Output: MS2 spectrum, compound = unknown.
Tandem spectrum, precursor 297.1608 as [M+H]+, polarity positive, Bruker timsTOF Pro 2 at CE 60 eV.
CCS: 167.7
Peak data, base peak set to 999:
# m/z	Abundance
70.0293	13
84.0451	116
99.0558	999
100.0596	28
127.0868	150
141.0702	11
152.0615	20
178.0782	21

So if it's [M+H]+, the molecule itself is 297.1608 - 1.0073 = 296.1535 Da.
Mass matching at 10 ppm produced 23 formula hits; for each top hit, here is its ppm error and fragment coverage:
C18H20N2O2 +3.5 ppm, 98%
C10H24N4O4S +5.7 ppm, 98%
C13H18F2N6 -8.7 ppm, 98%
C11H17FN8O +8.7 ppm, 98%
Fragment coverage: C18H20N2O2 equals C13H18F2N6. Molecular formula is C18H20N2O2 (+3.5 ppm, RDBE 10).
Major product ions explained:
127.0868 C6H11N2O+, loss of C12H10O
99.0558 C4H7N2O+, loss of C14H14O
84.0451 C4H6NO+, loss of C14H15NO
Match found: C18H20N2O2 / O=C(NCCOc1ccccc1-c1ccccc1)N1CCC1
